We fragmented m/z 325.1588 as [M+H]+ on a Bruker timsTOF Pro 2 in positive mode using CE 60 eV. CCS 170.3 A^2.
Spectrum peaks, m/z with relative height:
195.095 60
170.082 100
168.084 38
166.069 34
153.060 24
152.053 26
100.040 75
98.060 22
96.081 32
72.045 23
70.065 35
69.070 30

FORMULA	C16H24N2O3S
RDBE	6
SMILES	CC1CC(N2CCOC(c3nc(C(C)(C)C)cs3)C2)C(=O)O1
